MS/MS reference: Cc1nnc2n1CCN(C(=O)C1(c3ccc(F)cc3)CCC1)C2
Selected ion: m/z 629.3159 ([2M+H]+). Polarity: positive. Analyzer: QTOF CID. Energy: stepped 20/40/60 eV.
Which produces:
315.162 100
287.130 16
149.076 5
Collision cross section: 242.4
